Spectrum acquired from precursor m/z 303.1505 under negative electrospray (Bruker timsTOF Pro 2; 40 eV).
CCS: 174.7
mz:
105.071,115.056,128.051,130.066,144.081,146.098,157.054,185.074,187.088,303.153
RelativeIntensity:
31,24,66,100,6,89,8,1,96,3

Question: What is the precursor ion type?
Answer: [M-H]-
Question: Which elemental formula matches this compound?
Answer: C20H20N2O
Question: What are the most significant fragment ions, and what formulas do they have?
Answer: 187.088 C11H11N2O-, 146.098 C10H12N-, 130.066 C9H8N-
Question: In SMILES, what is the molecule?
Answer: c1[nH]c2ccccc2c1CC(=O)N(C)C1Cc2ccccc2C1
